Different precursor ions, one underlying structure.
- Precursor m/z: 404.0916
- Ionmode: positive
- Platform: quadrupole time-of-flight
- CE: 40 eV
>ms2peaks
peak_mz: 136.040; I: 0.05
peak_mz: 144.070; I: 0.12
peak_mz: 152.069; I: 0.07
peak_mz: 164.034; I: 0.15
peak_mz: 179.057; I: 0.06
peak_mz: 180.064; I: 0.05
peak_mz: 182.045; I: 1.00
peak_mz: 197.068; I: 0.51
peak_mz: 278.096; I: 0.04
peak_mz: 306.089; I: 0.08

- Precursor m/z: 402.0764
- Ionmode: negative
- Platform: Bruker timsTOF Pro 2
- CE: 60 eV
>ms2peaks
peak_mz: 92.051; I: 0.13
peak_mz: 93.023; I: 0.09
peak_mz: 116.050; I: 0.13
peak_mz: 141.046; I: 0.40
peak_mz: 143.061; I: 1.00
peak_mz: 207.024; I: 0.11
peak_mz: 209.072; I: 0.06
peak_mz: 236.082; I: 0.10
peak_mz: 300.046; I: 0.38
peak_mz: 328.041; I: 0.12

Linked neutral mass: 403.0843 from 404.0916 as [M+H]+; 403.0837 from 402.0764 as [M-H]-
Question: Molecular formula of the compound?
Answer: C18H17N3O6S
Question: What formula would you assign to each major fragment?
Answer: from the [M+H]+ precursor, 197.068 C9H11NO4+; 182.045 C8H8NO4+; 164.034 C8H6NO3+; 152.069 C8H10NO2+; 136.040 C7H6NO2+
Question: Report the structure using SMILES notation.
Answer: c1ccccc1-n1cc(S(=O)(=O)Nc2cc(C(=O)O)cc(OC)c2OC)cn1
Question: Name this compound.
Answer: 3,4-dimethoxy-5-(1-phenyl-1H-pyrazole-4-sulfonamido)benzoic acid
